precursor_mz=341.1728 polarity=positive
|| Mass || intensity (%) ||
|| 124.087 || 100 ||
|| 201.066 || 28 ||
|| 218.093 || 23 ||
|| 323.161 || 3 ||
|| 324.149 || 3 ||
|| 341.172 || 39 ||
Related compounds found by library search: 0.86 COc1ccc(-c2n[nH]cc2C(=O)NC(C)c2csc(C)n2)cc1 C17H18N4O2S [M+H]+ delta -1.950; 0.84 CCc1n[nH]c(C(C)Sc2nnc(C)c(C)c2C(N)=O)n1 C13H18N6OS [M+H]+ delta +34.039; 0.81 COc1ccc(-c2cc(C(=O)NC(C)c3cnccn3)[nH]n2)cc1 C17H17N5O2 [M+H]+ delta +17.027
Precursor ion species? [M+H]+
Which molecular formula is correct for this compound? C17H20N6O2
Parent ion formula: C17H21N6O2+
What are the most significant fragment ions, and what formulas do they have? 218.093 C11H12N3O2+; 201.066 C11H9N2O2+; 124.087 C6H10N3+
Structure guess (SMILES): COc1ccc(-c2cc(C(=O)NC(CC)c3nc(C)n[nH]3)[nH]n2)cc1
Molecule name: 3-(4-methoxyphenyl)-N-[1-(3-methyl-1H-1,2,4-triazol-5-yl)propyl]-1H-pyrazole-5-carboxamide
Instrument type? Bruker timsTOF Pro 2
CE: 20 eV
Collision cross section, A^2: 190.8
